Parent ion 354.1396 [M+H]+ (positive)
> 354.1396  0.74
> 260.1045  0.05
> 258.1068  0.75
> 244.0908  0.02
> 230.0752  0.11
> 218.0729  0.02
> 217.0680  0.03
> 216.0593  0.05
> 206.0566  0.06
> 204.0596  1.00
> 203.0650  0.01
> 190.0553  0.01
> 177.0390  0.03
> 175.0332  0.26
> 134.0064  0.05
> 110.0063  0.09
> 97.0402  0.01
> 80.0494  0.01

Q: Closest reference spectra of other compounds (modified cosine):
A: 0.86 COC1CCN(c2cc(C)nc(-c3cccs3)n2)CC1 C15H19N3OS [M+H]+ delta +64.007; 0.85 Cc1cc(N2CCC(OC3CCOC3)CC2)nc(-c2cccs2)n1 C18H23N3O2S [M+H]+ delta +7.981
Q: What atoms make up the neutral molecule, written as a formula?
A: C18H19N5OS
Q: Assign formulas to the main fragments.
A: 258.1068 C14H16N3S+; 230.0752 C12H12N3S+; 216.0593 C11H10N3S+; 204.0596 C10H10N3S+; 175.0332 C9H7N2S+
Q: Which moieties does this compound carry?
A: piperidine; thiophene; pyrimidine
Q: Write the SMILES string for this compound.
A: Cc1cc(N2CCC(Oc3cnccn3)CC2)nc(-c2cccs2)n1
Q: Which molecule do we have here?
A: 4-methyl-6-[4-(pyrazin-2-yloxy)piperidin-1-yl]-2-(thiophen-2-yl)pyrimidine
Q: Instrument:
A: Bruker timsTOF Pro 2
Q: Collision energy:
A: stepped 20/40/60 eV
Q: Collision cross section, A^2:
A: 190.4
